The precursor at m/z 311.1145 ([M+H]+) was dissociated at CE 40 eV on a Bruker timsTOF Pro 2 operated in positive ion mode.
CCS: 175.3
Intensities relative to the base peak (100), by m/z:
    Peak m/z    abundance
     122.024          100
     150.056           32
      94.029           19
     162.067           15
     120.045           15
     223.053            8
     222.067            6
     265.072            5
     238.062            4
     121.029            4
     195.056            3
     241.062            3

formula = C16H14N4O3
smiles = CCOc1ncccc1C(=O)Nc1ccc(-c2nnco2)cc1
